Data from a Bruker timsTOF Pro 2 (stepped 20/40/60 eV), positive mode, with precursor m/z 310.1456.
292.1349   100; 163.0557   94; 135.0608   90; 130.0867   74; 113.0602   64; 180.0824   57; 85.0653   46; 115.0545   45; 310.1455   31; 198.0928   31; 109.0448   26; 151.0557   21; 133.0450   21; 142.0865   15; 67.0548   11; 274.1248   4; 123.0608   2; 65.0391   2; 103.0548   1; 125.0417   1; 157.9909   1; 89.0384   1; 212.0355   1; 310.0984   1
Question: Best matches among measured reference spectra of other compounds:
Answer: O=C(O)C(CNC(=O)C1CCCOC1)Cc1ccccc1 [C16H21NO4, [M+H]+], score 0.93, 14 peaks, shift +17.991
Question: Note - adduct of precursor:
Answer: [M+H]+
Question: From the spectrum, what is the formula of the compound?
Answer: C16H20FNO4
Question: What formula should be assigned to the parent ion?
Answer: C16H21FNO4+
Question: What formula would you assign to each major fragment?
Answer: 292.1349 C16H19FNO3+; 163.0557 C10H8FO+; 135.0608 C9H8F+; 130.0867 C6H12NO2+; 113.0602 C6H9O2+
Question: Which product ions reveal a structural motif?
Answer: 109.0448 = fluorobenzyl
Question: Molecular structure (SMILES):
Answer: O=C(O)C(CNC(=O)C1CCCOC1)Cc1cccc(F)c1
